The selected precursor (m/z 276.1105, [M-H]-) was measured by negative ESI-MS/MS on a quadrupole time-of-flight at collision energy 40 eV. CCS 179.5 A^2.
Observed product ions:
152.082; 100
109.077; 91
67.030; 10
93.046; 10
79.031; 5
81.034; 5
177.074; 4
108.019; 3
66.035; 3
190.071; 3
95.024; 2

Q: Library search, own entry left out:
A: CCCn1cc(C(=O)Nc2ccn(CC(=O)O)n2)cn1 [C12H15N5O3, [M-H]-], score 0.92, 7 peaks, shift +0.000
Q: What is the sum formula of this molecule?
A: C12H15N5O3
Q: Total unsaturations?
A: 8
Q: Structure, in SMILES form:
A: CC(C)n1ccc(C(=O)Nc2ccn(CC(=O)O)n2)n1
